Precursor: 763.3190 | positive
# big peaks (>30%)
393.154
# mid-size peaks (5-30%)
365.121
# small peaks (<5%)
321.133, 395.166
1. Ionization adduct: [2M+Na]+
2. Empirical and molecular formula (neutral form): C19H22N4O4
3. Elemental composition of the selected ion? C38H44N8NaO8+
4. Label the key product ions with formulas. 321.133 C16H18N4NaO2+
5. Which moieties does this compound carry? amide; carbamate; benzene ring
6. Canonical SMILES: CCOC(=O)N1CCc2nn(CC(=O)NCc3ccccc3)c(=O)cc2C1
7. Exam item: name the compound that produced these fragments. ethyl 2-[(benzylcarbamoyl)methyl]-3-oxo-2H,3H,5H,6H,7H,8H-pyrido[4,3-c]pyridazine-6-carboxylate
8. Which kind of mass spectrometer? Bruker timsTOF Pro 2
9. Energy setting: 60 eV
10. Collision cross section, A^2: 267.3
